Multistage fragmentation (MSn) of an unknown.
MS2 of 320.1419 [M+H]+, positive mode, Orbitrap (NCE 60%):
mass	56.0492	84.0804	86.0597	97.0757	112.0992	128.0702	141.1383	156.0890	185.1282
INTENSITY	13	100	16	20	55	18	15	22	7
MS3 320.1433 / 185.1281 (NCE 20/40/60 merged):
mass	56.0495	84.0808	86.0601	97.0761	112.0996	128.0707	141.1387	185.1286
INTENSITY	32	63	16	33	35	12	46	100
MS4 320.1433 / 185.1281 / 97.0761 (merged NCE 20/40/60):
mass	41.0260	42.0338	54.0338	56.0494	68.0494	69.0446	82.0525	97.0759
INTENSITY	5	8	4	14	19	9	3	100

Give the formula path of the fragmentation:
C16H22N3O2S+, minus C7H5NS gives C9H17N2O2+, minus C4H8O2 gives C5H9N2+
Formula: C16H21N3O2S
Smiles: CC(c1nc2ccccc2s1)N1CCN(CCC(=O)O)CC1
